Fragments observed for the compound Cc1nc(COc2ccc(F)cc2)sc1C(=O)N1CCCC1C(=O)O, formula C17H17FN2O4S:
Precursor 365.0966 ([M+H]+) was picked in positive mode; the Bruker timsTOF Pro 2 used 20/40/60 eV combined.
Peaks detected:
strong (30-100%): 112.022 140.017 [C6H6NOS+] 210.083 253.065 254.072 [C11H14N2O3S+] 365.098 [C17H18FN2O4S+]
medium (5-30%): 111.014 113.030 [C5H7NS+] 139.009 209.076 225.070 250.034 [C12H9FNO2S+]
CCS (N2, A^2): 187.9
